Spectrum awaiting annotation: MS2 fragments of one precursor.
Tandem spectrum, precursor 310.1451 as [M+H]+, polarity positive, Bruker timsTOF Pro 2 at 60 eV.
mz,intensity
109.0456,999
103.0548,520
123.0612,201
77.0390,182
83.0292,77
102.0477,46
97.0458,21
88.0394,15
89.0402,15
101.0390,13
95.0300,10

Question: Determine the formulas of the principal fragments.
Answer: 123.0612 C8H8F+, 109.0456 C7H6F+, 77.0390 C6H5+
Question: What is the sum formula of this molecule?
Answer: C16H20FNO4
Question: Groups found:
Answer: carboxylic acid, amide, benzene ring, aryl fluoride
Question: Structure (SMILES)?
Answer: O=C(O)CN(C(=O)CCc1ccc(F)cc1)C1CCOCC1
Question: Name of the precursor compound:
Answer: 2-[3-(4-fluorophenyl)-N-(oxan-4-yl)propanamido]acetic acid
